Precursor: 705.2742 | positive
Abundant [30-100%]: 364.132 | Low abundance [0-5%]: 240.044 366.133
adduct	[2M+Na]+
formula	C16H19N7S
fragments	364.132 C16H19N7NaS+
instrument	Bruker timsTOF Pro 2
collision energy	stepped 20/40/60 eV
ccs	255.8
